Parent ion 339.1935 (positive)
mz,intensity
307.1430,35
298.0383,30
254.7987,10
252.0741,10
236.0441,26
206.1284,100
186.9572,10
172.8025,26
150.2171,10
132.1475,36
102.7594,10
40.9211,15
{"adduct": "[M+H]+", "neutral_mass": "338.1855", "candidate_formulas": "C16H31ClO5 (+0.7 ppm), C18H22N6O (+2.1 ppm), C13H22F4N6 (+6.0 ppm), C15H26N6OS (-7.9 ppm); 35 CHNOPSFCl formulas within 10 ppm", "formula": "C18H22N6O", "precursor_ion": "C18H23N6O+", "rdbe": "11", "groups": "lactam, nitrile, pyridine, pyrazole", "smiles": "Cc1ccc(C#N)c(NCC2CCC(=O)N(C)C2c2cnn(C)c2)n1", "instrument": "Bruker timsTOF Pro 2", "collision_energy": "20 eV", "ccs": "249.9"}
